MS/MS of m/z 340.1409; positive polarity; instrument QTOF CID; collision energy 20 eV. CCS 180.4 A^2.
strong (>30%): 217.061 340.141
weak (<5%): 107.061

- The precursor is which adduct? [M+H]+
- Neutral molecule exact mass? 339.1331
- What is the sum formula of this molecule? C17H17N5O3
- SMILES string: Cc1nc(COc2cccc(C(=O)N3CCc4[nH]ncc4C3)c2)no1
- What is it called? 5-methyl-3-[(3-{1H,4H,5H,6H,7H-pyrazolo[4,3-c]pyridine-5-carbonyl}phenoxy)methyl]-1,2,4-oxadiazole
